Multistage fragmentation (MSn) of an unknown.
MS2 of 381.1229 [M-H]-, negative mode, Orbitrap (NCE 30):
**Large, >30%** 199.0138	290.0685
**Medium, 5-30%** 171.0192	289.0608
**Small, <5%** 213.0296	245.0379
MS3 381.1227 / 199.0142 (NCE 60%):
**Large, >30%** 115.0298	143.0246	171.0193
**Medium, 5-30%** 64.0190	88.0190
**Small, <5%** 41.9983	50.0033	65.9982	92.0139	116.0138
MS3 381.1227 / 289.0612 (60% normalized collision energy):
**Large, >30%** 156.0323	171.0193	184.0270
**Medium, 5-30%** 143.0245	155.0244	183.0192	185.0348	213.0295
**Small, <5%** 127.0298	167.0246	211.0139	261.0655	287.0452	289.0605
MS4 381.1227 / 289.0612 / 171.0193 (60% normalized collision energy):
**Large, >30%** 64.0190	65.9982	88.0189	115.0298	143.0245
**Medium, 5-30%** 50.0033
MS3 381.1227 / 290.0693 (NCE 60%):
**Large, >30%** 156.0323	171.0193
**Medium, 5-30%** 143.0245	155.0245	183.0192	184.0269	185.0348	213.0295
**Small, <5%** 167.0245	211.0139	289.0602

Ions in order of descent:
C24H17N2O3-, minus C14H14 gives C10H3N2O3-
C24H17N2O3-, minus C7H8 gives C17H9N2O3-, minus C8H6O gives C9H3N2O2-
C24H17N2O3-, minus C7H7 gives C17H10N2O3-
Molecular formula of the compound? C24H18N2O3
Top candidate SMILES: N#Cc1c[nH]c2cc(OCc3ccccc3)c(OCc3ccccc3)cc2c1=O
